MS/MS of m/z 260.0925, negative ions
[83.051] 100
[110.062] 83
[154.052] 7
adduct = [M-H]-
candidate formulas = C14H15NO4 (-1.3 ppm), C15H16FNS (+3.9 ppm), C7H12FN7O3 (+4.6 ppm), C12H14F3NO2 (+8.1 ppm), C12H20FNS2 (-9.0 ppm); 17 CHNOPSFCl formulas within 10 ppm
formula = C14H15NO4
fragments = 154.052 C7H8NO3-, 110.062 C6H8NO-, 83.051 C5H7O-
groups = carboxylic acid, amide, benzene ring
smiles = O=C(O)C1CC1C(=O)N1CCOc2ccccc2C1
instrument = Bruker timsTOF Pro 2
collision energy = 40 eV
ccs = 161.9
